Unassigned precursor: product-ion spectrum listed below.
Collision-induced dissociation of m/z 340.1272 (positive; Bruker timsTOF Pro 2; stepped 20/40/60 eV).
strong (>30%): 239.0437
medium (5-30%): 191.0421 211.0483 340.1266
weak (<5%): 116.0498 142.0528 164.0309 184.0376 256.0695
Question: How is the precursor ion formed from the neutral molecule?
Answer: [M+H]+
Question: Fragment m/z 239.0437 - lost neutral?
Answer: C5H11NO
Question: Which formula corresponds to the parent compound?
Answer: C16H16F3N3O2
Question: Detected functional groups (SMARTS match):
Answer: amide, benzene ring, pyrazole, trifluoromethyl
Question: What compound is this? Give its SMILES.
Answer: O=C(NC1CCOCC1)c1ccc(-n2ccc(C(F)(F)F)n2)cc1
